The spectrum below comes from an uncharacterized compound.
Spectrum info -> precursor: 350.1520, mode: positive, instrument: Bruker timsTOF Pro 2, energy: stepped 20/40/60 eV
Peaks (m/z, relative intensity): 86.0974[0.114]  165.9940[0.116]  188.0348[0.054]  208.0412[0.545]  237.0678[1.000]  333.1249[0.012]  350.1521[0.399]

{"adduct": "[M+H]+", "neutral_mass": "349.1436", "precursor_ion": "C15H23F3N3OS+", "fragments": "237.0678 C9H12F3N2S+, 208.0412 C8H9F3NS+, 165.9940 C5H3F3NS+", "diagnostic_ions": "86.0974 = leucine/isoleucine immonium", "formula": "C15H22F3N3OS", "rdbe": "5", "groups": "amide, primary amine, piperidine, thiazole, trifluoromethyl", "smiles": "CC(C)CC(N)C(=O)N1CCCC(c2nc(C(F)(F)F)cs2)C1"}
